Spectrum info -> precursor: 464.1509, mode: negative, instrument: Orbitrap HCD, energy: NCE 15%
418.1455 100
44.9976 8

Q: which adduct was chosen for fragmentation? [M+HCOO]-. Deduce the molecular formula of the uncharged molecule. C21H21N7OS. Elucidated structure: O=C(NCc1cccc(Cn2cncn2)c1)C1CCCN1c1ncnc2sccc12.
